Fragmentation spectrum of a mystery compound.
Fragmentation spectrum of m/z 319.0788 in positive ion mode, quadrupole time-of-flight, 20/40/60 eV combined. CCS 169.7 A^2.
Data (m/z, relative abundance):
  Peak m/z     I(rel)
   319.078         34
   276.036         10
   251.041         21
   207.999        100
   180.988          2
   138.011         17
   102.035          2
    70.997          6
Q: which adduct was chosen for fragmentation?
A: [M+H]+
Q: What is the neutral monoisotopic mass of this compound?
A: 318.0706
Q: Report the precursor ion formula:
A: C15H16ClN4S+
Q: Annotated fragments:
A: 251.041 C12H12ClN2S+; 207.999 C10H7ClNS+
Q: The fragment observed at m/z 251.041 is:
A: C12H12ClN2S+
Q: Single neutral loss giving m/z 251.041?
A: C3H4N2
Q: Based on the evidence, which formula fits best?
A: C15H15ClN4S
Q: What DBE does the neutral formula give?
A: 10
Q: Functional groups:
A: secondary amine; benzene ring; pyrazole; thiazole; aryl chloride
Q: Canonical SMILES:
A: Clc1ccccc1-c1nc(CNCCn2cccn2)cs1
